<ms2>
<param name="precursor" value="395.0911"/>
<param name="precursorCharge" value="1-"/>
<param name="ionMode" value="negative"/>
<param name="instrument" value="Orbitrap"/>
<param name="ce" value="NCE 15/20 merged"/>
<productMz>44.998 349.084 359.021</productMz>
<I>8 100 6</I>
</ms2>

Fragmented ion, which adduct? [M+HCOO]-. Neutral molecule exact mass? 350.0934. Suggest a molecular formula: C19H15ClN4O. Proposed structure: Nc1n[nH]c2cc(-c3ccc(=O)n(Cc4cccc(Cl)c4)c3)ccc12.
